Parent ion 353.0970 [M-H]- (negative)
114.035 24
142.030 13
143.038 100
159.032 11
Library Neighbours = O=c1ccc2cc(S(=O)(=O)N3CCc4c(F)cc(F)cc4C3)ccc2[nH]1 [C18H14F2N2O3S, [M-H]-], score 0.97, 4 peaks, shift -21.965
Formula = C19H18N2O3S
Fragments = 143.038 C9H5NO-; 142.030 C9H4NO-; 114.035 C8H4N-
Smiles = CC1c2ccccc2CCN1S(=O)(=O)c1ccc2[nH]c(=O)ccc2c1
Instrument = Bruker timsTOF Pro 2
Collision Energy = 60 eV
Ccs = 183.7
